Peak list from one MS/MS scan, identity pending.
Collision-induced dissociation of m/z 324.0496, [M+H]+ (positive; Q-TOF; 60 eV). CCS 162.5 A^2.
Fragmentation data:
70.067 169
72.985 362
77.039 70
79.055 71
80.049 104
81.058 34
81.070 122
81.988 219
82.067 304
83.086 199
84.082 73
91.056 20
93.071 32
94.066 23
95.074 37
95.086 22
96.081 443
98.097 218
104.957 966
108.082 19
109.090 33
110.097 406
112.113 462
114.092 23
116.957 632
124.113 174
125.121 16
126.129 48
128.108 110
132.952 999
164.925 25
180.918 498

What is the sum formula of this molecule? C12H18ClNO3S2. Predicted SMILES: C1(CCO)CCCN(S(=O)(=O)c2sccc2Cl)CC1. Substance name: 2-{1-[(3-chlorothiophen-2-yl)sulfonyl]azepan-4-yl}ethan-1-ol.
